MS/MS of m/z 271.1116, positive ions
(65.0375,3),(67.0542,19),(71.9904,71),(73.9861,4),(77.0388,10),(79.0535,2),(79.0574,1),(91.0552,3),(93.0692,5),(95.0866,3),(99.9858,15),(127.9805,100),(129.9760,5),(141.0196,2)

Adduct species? [M+H]+. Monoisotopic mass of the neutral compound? 270.1038. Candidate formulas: C12H18N2O3S (+1.9 ppm), C10H20FO5P (+4.0 ppm), C13H19O4P (+8.2 ppm); 27 CHNOPSFCl formulas within 10 ppm. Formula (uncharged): C12H18N2O3S. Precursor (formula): C12H19N2O3S+. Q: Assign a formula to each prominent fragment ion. 127.9805 C4H2NO2S+; 71.9904 C2H2NS+; 67.0542 C5H7+. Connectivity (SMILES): CN(C(=O)c1csc(=O)[nH]1)C1CCC(CO)CC1. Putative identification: N-[4-(hydroxymethyl)cyclohexyl]-N-methyl-2-oxo-2,3-dihydro-1,3-thiazole-4-carboxamide. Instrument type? Bruker timsTOF Pro 2. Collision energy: 60 eV. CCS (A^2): 160.0.
